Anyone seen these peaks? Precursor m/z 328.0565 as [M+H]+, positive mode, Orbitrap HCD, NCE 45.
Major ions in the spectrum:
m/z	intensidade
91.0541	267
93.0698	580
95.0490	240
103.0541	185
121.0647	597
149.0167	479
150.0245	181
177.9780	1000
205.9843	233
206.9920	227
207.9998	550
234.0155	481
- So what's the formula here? C16H13N3OS2
- Report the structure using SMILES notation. n1nc2sc3ccccc3n2c1SCCOc1ccccc1
